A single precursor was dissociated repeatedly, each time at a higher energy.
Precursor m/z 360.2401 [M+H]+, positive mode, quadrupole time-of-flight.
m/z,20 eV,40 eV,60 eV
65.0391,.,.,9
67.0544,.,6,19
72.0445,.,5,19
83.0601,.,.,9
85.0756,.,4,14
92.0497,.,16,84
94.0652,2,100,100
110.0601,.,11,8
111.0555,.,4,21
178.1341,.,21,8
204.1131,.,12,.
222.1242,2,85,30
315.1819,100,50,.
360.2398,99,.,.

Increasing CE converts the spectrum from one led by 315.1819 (C17H23N4O2+) to one led by 94.0652 (C6H8N+).
Determine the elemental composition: C19H29N5O2. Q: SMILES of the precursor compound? CN(C)C(=O)N1CCC(C(=O)N2CCN(Cc3cccnc3)CC2)CC1.
